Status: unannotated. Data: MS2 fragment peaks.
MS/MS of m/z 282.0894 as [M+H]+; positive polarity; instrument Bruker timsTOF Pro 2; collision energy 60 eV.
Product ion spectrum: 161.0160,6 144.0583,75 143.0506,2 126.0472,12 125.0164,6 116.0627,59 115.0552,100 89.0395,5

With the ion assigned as [M+H]+, the free molecule has mass 282.0894 - 1.0073 = 281.0821.
31 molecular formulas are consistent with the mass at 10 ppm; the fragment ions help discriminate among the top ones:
C14H16ClNO3 +0.9 ppm, 100%
C13H16NO4P +1.5 ppm, 100%
C12H13ClFN5 -7.9 ppm, 100%
No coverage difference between C14H16ClNO3 and C13H16NO4P was observed; formula = C14H16ClNO3 (+0.9 ppm, RDBE 7).
Fragments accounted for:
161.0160 C10H6Cl+, loss of C4H11NO3
126.0472 C10H6+, loss of C4H11ClNO3
125.0164 C7H6Cl+, loss of C7H11NO3; chlorobenzyl
116.0627 C9H8+, loss of C5H9ClNO3
115.0552 C9H7+, loss of C5H10ClNO3
Which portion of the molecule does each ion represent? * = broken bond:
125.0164 *C(*)c1ccccc1Cl
116.0627 *c1ccccc1C1CC1*
115.0552 *c1ccccc1C1CC1*
Thus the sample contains 3-{[2-(2-chlorophenyl)cyclopropyl]formamido}-2-methylpropanoic acid (C14H16ClNO3), drawn as CC(CNC(=O)C1CC1c1ccccc1Cl)C(=O)O.
